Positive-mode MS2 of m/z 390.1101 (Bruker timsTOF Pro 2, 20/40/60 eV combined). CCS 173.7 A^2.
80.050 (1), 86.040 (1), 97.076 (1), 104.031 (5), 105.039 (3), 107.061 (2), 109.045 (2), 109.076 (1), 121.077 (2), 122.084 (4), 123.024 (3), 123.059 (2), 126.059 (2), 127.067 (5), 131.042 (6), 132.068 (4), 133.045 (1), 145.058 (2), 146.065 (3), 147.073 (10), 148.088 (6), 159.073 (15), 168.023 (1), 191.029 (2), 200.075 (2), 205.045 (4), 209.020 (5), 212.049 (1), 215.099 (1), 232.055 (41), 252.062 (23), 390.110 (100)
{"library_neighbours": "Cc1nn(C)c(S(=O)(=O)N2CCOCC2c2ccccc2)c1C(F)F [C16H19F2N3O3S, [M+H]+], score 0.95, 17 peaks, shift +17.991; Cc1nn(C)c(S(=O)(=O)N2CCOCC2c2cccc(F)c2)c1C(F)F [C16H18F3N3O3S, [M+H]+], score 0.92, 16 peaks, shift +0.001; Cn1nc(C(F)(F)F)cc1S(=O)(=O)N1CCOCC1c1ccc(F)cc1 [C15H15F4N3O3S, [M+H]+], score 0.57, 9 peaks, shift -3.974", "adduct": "[M+H]+", "candidate_formulas": "C17H22F2NO3PS (+0.6 ppm), C16H18F3N3O3S (+1.9 ppm), C13H17ClFN7O4 (+3.5 ppm), C10H18ClF6N5O2 (-6.4 ppm), C11H16F5N7OS (-7.4 ppm); 151 CHNOPSFCl formulas within 10 ppm", "formula": "C16H18F3N3O3S", "rdbe": "8", "groups": "sulfonamide; benzene ring; morpholine; pyrazole; aryl fluoride", "smiles": "Cc1nn(C)c(S(=O)(=O)N2CCOCC2c2ccc(F)cc2)c1C(F)F", "name": "4-{[4-(difluoromethyl)-1,3-dimethyl-1H-pyrazol-5-yl]sulfonyl}-3-(4-fluorophenyl)morpholine"}
